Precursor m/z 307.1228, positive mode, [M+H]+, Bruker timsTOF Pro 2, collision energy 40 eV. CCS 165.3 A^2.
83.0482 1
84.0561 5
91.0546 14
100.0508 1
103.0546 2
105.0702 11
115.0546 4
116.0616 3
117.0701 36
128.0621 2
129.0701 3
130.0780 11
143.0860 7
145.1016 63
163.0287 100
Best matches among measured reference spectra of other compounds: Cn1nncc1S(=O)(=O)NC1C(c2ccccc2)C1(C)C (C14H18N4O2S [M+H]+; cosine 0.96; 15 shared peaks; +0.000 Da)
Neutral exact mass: 306.1150
Possible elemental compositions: C10H21ClF2N2O4 (-0.9 ppm), C9H21F3N4S2 (-1.5 ppm), C14H18N4O2S (+1.6 ppm), C13H20ClFN2O3 (+2.9 ppm), C9H13F3N8O (-3.0 ppm); 42 CHNOPSFCl formulas within 10 ppm
Give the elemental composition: C14H18N4O2S
Can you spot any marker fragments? 91.0546 = benzyl/tropylium
Top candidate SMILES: Cn1nncc1S(=O)(=O)NCC1CCCc2ccccc21
Identify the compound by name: 1-methyl-N-[(1,2,3,4-tetrahydronaphthalen-1-yl)methyl]-1H-1,2,3-triazole-5-sulfonamide
